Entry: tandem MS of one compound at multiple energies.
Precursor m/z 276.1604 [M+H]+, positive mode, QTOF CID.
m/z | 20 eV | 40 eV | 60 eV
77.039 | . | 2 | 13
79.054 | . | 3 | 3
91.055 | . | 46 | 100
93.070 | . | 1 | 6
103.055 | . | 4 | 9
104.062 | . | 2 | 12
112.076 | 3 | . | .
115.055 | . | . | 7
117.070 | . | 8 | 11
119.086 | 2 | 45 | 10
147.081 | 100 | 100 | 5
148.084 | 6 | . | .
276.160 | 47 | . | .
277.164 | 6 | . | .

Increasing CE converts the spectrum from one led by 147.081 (C10H11O+) to one led by 91.055 (C7H7+).
1. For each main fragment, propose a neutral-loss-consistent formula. 147.081 C10H11O+; 119.086 C9H11+; 117.070 C9H9+; 104.062 C8H8+; 91.055 C7H7+; 77.039 C6H5+
2. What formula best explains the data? C16H21NO3
3. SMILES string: CC(C)c1cccc(C(=O)N2CCC(C(=O)O)CC2)c1
